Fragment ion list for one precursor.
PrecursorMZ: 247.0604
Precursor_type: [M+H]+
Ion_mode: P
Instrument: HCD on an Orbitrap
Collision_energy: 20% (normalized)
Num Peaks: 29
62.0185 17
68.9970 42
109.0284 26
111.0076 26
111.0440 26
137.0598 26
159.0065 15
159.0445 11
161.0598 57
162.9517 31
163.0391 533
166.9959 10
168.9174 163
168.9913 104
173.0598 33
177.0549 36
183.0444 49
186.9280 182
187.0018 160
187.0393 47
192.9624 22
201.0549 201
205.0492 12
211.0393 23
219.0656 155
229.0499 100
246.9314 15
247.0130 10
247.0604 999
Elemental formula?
C13H10O5
Predicted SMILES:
O=c1cc(O)cc(C=Cc2ccc(O)c(O)c2)o1
Compound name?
hispidin
Where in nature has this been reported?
Inonotus hispidus, Phellinus linteus, among others
